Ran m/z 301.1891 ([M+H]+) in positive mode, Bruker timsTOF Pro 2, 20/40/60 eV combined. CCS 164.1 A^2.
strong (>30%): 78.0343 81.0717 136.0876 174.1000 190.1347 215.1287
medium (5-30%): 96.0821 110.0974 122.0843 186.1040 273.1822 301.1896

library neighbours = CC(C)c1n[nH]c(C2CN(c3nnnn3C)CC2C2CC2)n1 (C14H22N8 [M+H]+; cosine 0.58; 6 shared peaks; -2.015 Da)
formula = C14H20N8
fragments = 215.1287 C12H15N4+, 190.1347 C11H16N3+, 136.0876 C7H10N3+, 110.0974 C7H12N+, 81.0717 C6H9+
rdbe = 9
groups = pyrrolidine
smiles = Cn1nnnc1N1CC(c2nc(C3CC3)n[nH]2)C(C2CC2)C1
